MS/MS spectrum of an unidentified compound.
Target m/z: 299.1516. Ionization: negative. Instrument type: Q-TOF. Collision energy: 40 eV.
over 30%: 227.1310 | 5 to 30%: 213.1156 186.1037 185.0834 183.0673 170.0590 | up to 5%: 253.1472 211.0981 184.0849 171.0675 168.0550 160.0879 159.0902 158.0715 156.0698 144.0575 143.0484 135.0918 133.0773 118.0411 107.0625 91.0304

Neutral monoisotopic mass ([M-H]-): 299.1516 + 1.0073 = 300.1589 Da
27 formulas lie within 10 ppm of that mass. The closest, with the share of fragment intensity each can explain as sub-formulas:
C16H20N4O2 +0.8 ppm, 98%
C8H24N6O4S +3.0 ppm, 86%
C15H24O6 +5.3 ppm, 82%
C9H17FN10O +6.0 ppm, 96%
Tie-break: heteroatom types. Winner C16H20N4O2 (+0.8 ppm, RDBE 9); runner-up C9H17FN10O needs more element kinds.
Fragments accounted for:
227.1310 C13H15N4-, loss of C3H4O2
213.1156 C12H13N4-, loss of C4H6O2
171.0675 C9H7N4-, loss of C7H12O2
107.0625 C6H7N2-, loss of C10H12N2O2
The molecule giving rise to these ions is c1(C=Cc2cnn(C(C)C)c2)ncc(C(=O)O)c(C(C)C)n1 (C16H20N4O2).
